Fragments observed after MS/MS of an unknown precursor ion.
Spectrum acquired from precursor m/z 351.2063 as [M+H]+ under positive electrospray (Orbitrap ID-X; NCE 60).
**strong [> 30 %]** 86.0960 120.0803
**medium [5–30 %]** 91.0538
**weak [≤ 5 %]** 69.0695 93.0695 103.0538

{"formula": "C22H26N2O2", "smiles": "O=C(Cc1ccccc1)NC(Cc1ccccc1)C(=O)N1CCCCC1"}
